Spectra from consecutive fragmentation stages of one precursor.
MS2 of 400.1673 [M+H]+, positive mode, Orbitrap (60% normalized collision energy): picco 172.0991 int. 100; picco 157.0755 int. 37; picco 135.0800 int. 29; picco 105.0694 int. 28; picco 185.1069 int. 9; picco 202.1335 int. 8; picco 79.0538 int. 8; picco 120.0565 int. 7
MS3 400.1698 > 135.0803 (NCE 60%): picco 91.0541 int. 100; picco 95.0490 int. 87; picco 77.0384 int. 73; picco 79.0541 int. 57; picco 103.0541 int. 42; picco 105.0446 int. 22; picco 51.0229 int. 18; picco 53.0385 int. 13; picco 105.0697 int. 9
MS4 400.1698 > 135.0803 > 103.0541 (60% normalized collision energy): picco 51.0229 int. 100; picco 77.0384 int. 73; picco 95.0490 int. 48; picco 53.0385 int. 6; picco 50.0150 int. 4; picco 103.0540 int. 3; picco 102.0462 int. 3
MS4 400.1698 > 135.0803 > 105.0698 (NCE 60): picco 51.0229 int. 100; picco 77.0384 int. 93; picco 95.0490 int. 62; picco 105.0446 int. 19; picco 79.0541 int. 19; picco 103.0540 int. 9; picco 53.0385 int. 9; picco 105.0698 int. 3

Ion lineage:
C21H26N3O3S+ -(C12H15N3O2S)-> C9H11O+ -(CH4O)-> C8H7+
C21H26N3O3S+ -(C12H15N3O2S)-> C9H11O+ -(CH2O)-> C8H9+
FORMULA: C21H25N3O3S
SMILES: COc1ccc(CCS(=O)(=O)NCCc2ccc(-c3ccnn3C)cc2)cc1
